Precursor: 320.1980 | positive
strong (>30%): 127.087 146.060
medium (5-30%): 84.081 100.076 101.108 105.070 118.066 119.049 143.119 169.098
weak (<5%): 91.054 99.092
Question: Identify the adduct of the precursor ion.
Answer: [M+H]+
Question: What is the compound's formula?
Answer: C17H25N3O3
Question: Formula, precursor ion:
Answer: C17H26N3O3+
Question: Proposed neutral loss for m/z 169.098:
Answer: C9H13NO
Question: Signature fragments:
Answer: 91.054 = benzyl/tropylium
Question: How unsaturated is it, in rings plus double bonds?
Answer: 7
Question: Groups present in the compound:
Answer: amide, methoxy, urea, benzene ring
Question: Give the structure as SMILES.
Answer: N(Cc1ccccc1COC)C(=O)N1CCCN(C(C)=O)CC1
Question: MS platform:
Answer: Bruker timsTOF Pro 2
Question: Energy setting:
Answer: 40 eV
